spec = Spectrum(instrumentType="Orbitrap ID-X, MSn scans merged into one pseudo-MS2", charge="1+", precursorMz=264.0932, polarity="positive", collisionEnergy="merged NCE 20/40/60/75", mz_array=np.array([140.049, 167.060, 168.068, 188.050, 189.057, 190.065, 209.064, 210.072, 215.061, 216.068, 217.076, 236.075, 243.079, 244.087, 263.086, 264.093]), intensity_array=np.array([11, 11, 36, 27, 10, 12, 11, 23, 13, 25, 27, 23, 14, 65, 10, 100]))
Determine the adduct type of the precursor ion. [M+H]+. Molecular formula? C16H10FN3. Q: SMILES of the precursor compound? n1ccc2[nH]c3cc(-c4ccc(F)nc4)ccc3c2c1.
